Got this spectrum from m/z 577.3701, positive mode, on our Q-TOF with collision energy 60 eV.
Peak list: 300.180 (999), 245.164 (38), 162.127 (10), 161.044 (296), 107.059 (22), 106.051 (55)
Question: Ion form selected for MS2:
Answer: [2M+Na]+
Question: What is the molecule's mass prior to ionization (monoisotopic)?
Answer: 277.1903
Question: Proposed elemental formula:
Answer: C14H23N5O
Question: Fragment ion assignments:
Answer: 300.180 C14H23N5NaO+, 161.044 C5H6N4NaO+, 106.051 C4H7N2Na+
Question: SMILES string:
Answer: Cc1c(NC(=O)NC2CC2C2CCCCC2)nnn1C
Question: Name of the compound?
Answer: 3-(2-cyclohexylcyclopropyl)-1-(1,5-dimethyl-1H-1,2,3-triazol-4-yl)urea
